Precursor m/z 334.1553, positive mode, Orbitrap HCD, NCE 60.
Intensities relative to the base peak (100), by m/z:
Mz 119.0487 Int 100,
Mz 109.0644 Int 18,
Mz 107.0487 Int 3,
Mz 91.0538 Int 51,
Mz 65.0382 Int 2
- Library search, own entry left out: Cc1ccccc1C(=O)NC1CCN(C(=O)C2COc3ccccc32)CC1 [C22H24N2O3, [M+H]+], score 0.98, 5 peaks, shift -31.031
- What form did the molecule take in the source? [M+H]+
- Give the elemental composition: C20H19N3O2
- Assign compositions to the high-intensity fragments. 119.0487 C8H7O+; 91.0538 C7H7+
- Functional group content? amide, benzene ring
- SMILES: Cc1ccccc1C(=O)Nc1ccccc1Cc1nc(C2CC2)no1
